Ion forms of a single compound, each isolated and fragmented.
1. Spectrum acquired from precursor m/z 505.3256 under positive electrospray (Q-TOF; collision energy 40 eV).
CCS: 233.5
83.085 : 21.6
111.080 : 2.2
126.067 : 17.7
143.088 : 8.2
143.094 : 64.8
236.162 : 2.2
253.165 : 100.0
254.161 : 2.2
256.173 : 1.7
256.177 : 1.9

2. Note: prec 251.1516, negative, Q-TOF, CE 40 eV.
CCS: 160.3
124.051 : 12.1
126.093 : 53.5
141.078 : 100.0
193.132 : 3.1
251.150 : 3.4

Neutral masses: 252.1592 from 505.3256 as [2M+H]+; 252.1589 from 251.1516 as [M-H]-.
{"formula": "C12H20N4O2", "fragments": "from the [M-H]- precursor, 141.078 C5H9N4O-, 126.093 C7H12NO-, 124.051 C5H6N3O-", "smiles": "O=C(NCCCc1n[nH]c(=O)[nH]1)C1CCCCC1"}
